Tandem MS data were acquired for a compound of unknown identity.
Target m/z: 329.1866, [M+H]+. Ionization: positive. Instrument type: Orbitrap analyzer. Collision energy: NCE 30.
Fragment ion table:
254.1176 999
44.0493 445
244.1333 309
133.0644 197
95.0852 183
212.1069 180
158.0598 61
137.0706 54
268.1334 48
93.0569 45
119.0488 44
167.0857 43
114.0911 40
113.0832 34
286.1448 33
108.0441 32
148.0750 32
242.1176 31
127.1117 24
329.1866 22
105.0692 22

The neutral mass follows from [M+H]+ as 329.1866 - 1.0073 = 328.1793 Da.
5 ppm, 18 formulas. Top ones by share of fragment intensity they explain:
C12H24N8OS -0.2 ppm, 90%
C19H24N2O3 +1.9 ppm, 100%
C14H25ClN6O +4.5 ppm, 89%
In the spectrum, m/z 212.1069 is attributed to C14H14NO+ from C19H24N2O3, which C12H24N8OS cannot reproduce.
Selected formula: C19H24N2O3 (error +1.9 ppm, RDBE 9).
Consistent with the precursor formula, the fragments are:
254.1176 C16H16NO2+, loss of C3H9NO
244.1333 C15H18NO2+, loss of C4H7NO
133.0644 C9H9O+, loss of C10H16N2O2
95.0852 C7H11+, loss of C12H14N2O3
44.0493 C2H6N+, loss of C17H19NO3
Bond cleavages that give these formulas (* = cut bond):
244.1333 *Nc1ccc(Oc2ccc(CCOC)cc2)cc1
133.0644 *c1ccc(CCOC)cc1
Pretty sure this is COCCc1ccc(Oc2ccc(NC(=O)CC(C)N)cc2)cc1 - formula checks out as C19H24N2O3.
